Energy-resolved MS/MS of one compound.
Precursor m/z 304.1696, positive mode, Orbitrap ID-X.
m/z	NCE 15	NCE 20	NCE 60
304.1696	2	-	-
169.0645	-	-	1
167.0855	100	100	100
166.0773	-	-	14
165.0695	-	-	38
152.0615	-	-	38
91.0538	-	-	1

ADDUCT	[M+H]+
FRAGMENTS	167.0855 C13H11+; 166.0773 C13H10+; 165.0695 C13H9+
FORMULA	C21H21NO
SMILES	COc1ccccc1CNC(c1ccccc1)c1ccccc1
